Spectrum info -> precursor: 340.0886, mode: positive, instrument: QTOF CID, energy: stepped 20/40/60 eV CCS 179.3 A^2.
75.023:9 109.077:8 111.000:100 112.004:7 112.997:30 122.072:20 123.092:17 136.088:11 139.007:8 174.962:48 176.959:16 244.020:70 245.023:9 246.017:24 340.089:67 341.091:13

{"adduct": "[M+H]+", "neutral_mass": "339.0808", "formula": "C15H18ClN3O2S", "fragments": "244.020 C10H11ClNO2S+; 174.962 C6H4ClO2S+; 136.088 C7H10N3+; 123.092 C7H11N2+; 122.072 C6H8N3+; 111.000 C6H4Cl+; 109.077 C6H9N2+; 75.023 C6H3+", "smiles": "Cc1c(C2CCCN2S(=O)(=O)c2ccc(Cl)cc2)cnn1C"}
